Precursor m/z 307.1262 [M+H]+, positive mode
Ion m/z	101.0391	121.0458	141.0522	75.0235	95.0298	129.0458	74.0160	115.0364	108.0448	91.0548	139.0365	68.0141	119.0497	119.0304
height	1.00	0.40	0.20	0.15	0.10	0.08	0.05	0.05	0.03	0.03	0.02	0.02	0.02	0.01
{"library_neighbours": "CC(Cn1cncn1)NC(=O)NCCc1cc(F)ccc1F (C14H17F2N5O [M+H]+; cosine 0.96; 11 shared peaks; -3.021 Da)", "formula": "C16H16F2N2O2", "smiles": "Cc1onc(C2CC2)c1C(=O)NC(C)c1ccc(F)cc1F", "instrument": "Bruker timsTOF Pro 2", "collision_energy": "60 eV", "ccs": "167.6"}
